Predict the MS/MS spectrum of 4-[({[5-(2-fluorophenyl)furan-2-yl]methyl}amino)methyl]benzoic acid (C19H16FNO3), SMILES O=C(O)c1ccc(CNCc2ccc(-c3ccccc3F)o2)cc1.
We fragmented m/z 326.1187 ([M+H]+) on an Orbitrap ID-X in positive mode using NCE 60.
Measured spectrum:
strong (>30%): 175.0549 [C11H8FO+] 146.0521 [C10H7F+]
medium (5-30%): 123.0235 147.0598 [C10H8F+] 145.0643 [C10H9O+]
weak (<5%): 127.0537 [C10H7+] 113.0392
